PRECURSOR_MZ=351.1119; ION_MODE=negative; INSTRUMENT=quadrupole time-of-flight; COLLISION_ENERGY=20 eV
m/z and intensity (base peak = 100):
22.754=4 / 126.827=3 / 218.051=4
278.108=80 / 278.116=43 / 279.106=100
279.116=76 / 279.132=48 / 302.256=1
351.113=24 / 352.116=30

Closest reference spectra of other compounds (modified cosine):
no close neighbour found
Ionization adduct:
[M+HCOO]-
Which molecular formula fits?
C16H19ClN2O2
Can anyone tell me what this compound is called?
3-(5-chloro-2,3-dihydro-1H-indole-1-carbonyl)cyclohexane-1-carboxamide
Assigned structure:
NC(=O)C1CCCC(C(=O)N2CCc3cc(Cl)ccc32)C1
